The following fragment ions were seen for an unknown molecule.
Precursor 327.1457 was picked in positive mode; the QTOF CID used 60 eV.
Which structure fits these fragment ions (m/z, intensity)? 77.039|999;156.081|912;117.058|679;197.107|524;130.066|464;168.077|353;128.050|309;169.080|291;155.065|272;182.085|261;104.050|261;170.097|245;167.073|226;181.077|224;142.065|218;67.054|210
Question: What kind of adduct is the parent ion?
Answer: [M+H]+
Question: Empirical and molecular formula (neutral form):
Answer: C17H18N4O3
Question: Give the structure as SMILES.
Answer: COCc1nn(Cc2nn(-c3ccccc3)c3c2CCC3)c(=O)o1
